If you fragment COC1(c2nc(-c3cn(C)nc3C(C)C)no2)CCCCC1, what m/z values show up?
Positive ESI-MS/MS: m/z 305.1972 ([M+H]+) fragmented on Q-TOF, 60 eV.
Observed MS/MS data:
79.055 Th, 10 = C6H7+
81.071 Th, 20 = C6H9+
108.056 Th, 100
123.067 Th, 10 = C5H7N4+
134.072 Th, 30
150.103 Th, 16
151.062 Th, 10 = C6H7N4O+
